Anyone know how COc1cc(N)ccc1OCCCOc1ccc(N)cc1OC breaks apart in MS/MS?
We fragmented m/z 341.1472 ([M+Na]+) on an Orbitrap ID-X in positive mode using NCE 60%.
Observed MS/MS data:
146.0209:100 161.0442:85 243.1605:67 174.1024:55
